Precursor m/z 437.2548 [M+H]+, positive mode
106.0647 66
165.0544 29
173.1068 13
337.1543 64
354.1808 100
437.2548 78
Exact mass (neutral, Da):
436.2474
Formula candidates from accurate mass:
C25H32N4O3 (+0.2 ppm), C19H37ClF4N2O2 (-1.0 ppm), C22H41FO3S2 (-1.4 ppm), C14H34F2N6O7 (+4.2 ppm); 40 CHNOPSFCl formulas within 5 ppm
What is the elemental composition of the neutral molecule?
C25H32N4O3
Best-matching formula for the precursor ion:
C25H33N4O3+
Which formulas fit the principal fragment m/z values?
337.1543 C20H21N2O3+, 173.1068 C11H13N2+, 165.0544 C9H9O3+, 106.0647 C7H8N+
Structure, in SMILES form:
COc1cccc(C(=O)N2CCC3(C2)NCc2ccccc2N=C3NC(C)(C)C)c1OC
Instrument:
Orbitrap ID-X
Collision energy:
20% (normalized)
